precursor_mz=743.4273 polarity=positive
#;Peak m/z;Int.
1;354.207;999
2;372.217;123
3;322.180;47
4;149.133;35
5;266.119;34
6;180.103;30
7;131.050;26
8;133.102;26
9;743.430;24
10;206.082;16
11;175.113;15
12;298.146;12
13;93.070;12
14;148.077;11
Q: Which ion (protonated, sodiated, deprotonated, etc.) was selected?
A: [2M+H]+
Q: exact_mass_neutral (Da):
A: 371.2097
Q: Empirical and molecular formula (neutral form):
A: C22H29NO4
Q: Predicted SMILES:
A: COC(=O)c1ccc(CCNC(=O)CC23CC4CC(CC(O)(C4)C2)C3)cc1
Q: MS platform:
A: Bruker timsTOF Pro 2
Q: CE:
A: 20/40/60 eV combined
Q: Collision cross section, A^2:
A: 265.1
